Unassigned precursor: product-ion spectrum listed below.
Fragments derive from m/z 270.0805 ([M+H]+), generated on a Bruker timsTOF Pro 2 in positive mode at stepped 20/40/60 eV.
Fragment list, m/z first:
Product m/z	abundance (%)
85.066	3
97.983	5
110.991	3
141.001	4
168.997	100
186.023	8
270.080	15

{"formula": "C12H15NO4S", "name": "methyl 5-{[(oxolan-2-yl)methyl]carbamoyl}thiophene-2-carboxylate", "smiles": "COC(=O)c1ccc(C(=O)NCC2CCCO2)s1"}
